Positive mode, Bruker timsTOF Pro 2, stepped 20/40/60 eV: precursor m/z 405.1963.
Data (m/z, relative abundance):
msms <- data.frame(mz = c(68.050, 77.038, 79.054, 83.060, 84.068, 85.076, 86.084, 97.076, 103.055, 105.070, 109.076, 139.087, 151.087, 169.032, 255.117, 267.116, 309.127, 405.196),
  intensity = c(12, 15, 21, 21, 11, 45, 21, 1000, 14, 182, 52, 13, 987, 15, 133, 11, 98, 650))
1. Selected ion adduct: [M+H]+
2. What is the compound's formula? C20H28N4O3S
3. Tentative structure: Cc1ccc(C)c(S(=O)(=O)N2CCN(C(=O)CCn3nc(C)cc3C)CC2)c1
